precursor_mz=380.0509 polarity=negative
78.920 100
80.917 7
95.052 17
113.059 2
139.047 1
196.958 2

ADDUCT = [M-H]-
NEUTRAL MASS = 381.0576
FORMULA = C17H20BrNO4
PRECURSOR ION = C17H19BrNO4-
DIAGNOSTIC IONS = 78.920 = bromide
SMILES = O=C(O)CC1(CC(=O)N2CCOC(c3ccc(Br)cc3)C2)CC1
INSTRUMENT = Bruker timsTOF Pro 2
COLLISION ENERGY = 60 eV
CCS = 181.3
